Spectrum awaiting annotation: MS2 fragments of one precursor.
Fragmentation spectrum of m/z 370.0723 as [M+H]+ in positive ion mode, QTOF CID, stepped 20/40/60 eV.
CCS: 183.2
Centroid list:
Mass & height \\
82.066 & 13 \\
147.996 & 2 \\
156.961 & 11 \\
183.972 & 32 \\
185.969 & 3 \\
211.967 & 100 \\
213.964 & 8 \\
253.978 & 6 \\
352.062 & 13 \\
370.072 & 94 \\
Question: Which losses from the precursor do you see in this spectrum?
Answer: H2O (water) to 352.062
Question: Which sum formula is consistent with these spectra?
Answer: C16H17Cl2N3O3
Question: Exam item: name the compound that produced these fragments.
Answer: 3-(2,6-dichlorophenyl)-N-[(4-hydroxypyrrolidin-3-yl)methyl]-5-methyl-1,2-oxazole-4-carboxamide
Question: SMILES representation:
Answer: Cc1onc(-c2c(Cl)cccc2Cl)c1C(=O)NCC1CNCC1O
